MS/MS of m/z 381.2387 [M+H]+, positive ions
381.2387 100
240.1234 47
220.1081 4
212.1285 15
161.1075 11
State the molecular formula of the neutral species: C20H32N2O5
Substructure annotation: amide, pyrrolidine
Identify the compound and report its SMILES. CC1(C)CN(C(=O)COCC(=O)N2CC(C)(C)C3COCC32)C2COCC21
Instrument: Orbitrap ID-X
CE: NCE 20
